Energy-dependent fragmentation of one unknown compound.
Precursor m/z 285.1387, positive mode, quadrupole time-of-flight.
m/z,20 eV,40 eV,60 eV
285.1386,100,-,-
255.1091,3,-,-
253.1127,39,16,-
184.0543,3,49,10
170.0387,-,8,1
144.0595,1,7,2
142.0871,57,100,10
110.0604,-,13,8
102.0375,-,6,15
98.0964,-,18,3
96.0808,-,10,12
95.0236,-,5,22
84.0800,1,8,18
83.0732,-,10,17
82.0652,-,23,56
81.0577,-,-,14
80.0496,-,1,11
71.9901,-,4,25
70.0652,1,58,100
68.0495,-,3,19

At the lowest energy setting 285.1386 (C12H21N4O2S+) is the base peak; at the highest, 70.0652 (C4H8N+) is.
1. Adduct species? [M+H]+
2. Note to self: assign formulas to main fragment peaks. 253.1127 C11H17N4OS+; 142.0871 C7H12NO2+; 110.0604 C6H8NO+; 98.0964 C6H12N+; 96.0808 C6H10N+; 95.0236 C4H3N2O+; 84.0800 C5H10N+; 83.0732 C5H9N+
3. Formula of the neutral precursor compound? C12H20N4O2S
4. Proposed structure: COC(=O)N1CCCC(Nc2nc(C(C)C)ns2)C1
